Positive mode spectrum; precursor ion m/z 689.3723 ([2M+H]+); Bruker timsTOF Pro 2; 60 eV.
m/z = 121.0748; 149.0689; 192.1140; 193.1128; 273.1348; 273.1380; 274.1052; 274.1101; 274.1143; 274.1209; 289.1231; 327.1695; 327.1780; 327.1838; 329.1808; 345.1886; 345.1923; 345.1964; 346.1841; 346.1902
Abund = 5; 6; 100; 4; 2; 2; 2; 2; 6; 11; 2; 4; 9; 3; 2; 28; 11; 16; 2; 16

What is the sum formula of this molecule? C16H23F3N4O. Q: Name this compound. 2-[2,2-dimethyl-4-(2,2,2-trifluoroethyl)piperazine-1-carbonyl]-N,N-dimethylpyridin-4-amine. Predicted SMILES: CN(C)c1ccnc(C(=O)N2CCN(CC(F)(F)F)CC2(C)C)c1.
